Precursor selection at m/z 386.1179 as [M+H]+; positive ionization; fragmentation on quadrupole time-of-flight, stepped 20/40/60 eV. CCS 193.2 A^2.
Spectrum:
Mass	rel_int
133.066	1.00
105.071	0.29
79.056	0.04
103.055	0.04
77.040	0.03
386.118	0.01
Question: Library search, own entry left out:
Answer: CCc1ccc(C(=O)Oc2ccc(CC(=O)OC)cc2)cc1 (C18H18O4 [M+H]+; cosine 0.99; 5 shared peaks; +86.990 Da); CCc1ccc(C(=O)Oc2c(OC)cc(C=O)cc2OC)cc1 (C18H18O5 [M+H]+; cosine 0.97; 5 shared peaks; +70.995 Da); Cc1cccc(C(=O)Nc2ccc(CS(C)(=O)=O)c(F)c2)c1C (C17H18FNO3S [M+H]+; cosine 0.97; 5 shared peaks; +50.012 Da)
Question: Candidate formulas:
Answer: C15H26F2NO2PS2 (-1.1 ppm), C19H19N3O4S (+2.6 ppm), C19H16FN3O5 (+8.4 ppm), C14H24ClNO9 (-8.7 ppm); 132 CHNOPSFCl formulas within 10 ppm
Question: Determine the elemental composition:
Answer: C19H19N3O4S
Question: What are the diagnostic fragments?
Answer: 77.040 = phenyl
Question: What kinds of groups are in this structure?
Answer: ester; benzene ring; pyrazole
Question: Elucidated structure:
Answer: Cc1ccc(S(=O)(=O)n2nc(OC(=O)c3cccc(C)c3C)cc2N)cc1
